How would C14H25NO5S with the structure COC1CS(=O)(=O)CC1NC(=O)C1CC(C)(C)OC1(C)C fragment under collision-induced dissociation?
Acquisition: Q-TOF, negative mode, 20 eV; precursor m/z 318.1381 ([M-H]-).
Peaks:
dominant (30-100%): 286.1124. intermediate (5-30%): 170.1188 / 238.1454 / 222.1507 / 318.1386.
Ion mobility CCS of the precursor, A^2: 176.1
